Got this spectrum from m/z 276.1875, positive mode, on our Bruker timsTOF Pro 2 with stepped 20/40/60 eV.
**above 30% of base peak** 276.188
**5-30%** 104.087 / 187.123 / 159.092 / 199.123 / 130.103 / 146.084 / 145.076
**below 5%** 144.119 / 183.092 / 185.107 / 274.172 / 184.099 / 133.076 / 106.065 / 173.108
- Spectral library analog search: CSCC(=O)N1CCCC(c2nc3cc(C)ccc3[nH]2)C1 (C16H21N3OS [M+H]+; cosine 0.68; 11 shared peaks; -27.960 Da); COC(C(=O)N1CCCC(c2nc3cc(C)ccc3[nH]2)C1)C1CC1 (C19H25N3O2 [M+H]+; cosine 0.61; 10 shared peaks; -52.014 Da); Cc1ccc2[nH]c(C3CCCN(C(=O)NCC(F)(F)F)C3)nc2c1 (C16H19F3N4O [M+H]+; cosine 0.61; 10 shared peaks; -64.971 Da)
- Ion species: [M+H]+
- Formula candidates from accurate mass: C16H22FN3 (+1.6 ppm), C13H23F2N3O (-2.5 ppm), C6H20F3N9 (+3.1 ppm), C15H27ClFN (-5.0 ppm), C11H25N5OS (+8.1 ppm); 6 CHNOPSFCl formulas within 10 ppm
- Top-ranked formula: C16H22FN3
- Give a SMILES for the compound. [nH]1c(C2CCCN(CCCF)C2)nc2cc(C)ccc12
